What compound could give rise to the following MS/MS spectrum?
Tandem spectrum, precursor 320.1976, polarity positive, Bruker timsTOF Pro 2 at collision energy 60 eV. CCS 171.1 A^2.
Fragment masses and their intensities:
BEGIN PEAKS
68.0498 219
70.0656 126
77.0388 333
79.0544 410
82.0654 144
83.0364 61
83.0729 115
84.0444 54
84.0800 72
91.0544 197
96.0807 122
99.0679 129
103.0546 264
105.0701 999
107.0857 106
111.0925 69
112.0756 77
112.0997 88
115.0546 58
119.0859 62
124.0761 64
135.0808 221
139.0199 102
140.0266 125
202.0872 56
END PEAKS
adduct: [M+H]+
precursor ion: C17H26N3O3+
diagnostic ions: 77.0388 = phenyl
formula: C17H25N3O3
smiles: C1CCN(C(=O)COc2cc(C)cc(C)c2)CCN1CC(N)=O
